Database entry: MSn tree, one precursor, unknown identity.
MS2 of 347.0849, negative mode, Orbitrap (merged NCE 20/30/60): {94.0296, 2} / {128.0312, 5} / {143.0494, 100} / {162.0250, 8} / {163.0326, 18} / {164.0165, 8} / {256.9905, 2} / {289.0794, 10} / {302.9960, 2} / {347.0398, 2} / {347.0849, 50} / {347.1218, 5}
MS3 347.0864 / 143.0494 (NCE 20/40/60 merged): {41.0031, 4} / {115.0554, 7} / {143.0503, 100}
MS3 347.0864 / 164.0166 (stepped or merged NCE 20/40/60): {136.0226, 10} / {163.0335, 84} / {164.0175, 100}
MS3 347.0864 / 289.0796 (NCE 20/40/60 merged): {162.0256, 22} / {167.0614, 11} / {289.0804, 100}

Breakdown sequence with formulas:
C20H15N2O2S-, minus C10H8N2OS gives C10H7O-
C20H15N2O2S-, minus C2H2O2 gives C18H13N2S-
Q: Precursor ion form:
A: [M-H]-
Q: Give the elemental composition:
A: C20H16N2O2S
Q: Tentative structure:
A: Cc1ccc2nc(NC(=O)COc3cccc4ccccc34)sc2c1
Q: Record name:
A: N-(6-methyl-1,3-benzothiazol-2-yl)-2-(1-naphthyloxy)acetamide
